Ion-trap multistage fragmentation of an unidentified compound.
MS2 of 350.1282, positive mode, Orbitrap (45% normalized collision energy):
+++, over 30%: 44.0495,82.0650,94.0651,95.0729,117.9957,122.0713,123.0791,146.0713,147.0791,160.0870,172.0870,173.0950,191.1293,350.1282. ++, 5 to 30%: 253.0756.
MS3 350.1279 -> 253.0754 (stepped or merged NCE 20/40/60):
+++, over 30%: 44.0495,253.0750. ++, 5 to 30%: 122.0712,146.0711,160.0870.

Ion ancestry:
C15H20N5O3S+ -(C5H7NO)-> C10H13N4O2S+
Which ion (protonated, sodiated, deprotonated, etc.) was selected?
[M+H]+
Which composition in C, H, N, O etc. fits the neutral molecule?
C15H19N5O3S
What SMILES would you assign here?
Cc1noc(C)c1S(=O)(=O)N1CC2CN(c3cnccn3)CC2C1
